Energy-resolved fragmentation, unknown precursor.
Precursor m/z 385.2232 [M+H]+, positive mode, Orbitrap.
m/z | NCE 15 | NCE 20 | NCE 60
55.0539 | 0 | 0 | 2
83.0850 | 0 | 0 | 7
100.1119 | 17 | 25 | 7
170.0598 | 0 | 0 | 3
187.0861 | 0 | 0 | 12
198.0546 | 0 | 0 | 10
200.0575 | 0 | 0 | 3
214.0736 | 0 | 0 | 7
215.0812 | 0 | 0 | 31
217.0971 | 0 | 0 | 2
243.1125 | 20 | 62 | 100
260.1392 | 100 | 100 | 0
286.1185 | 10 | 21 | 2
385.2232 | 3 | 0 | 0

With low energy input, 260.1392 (C14H18N3O2+) is the prominent product ion; with high energy input, 243.1125 (C14H15N2O2+) is.
Question: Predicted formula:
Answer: C21H28N4O3
Question: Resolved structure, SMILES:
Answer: CCOc1ccc(-c2ccc(=O)n(CCNC(=O)NC3CCCCC3)n2)cc1
